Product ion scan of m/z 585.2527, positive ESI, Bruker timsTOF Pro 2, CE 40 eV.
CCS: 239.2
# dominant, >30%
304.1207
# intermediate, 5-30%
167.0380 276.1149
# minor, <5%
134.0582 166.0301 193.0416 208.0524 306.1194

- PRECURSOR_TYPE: [2M+Na]+
- Which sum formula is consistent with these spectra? C12H19N5OS
- Peak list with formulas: 304.1207 C12H19N5NaOS+, 167.0380 C6H7N4S+, 166.0301 C6H9NNaOS+, 134.0582 C6H9NNaO+
- What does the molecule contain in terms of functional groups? lactam; thioether
- Any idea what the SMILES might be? O=C1NCCCCC1Sc1nnnn1C1CCCC1
